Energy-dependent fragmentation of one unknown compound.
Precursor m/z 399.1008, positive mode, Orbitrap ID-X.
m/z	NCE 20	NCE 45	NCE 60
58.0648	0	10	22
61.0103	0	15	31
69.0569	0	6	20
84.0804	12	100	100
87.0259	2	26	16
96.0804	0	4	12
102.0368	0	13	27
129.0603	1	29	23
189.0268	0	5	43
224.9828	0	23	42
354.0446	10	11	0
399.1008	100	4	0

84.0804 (C5H10N+) becomes the base peak at high energy, while 399.1008 (C15H22F3N2O3S2+) holds that role at low energy.
ADDUCT	[M+H]+
FRAGMENTS	354.0446 C13H15F3NO3S2+, 224.9828 C7H4F3O3S+, 129.0603 C6H11NS+, 102.0368 C4H8NS+, 96.0804 C6H10N+, 87.0259 C4H7S+, 84.0804 C5H10N+, 69.0569 C4H7N+
FORMULA	C15H21F3N2O3S2
SMILES	CN(C)CC1CSCCCN1S(=O)(=O)c1ccc(OC(F)(F)F)cc1
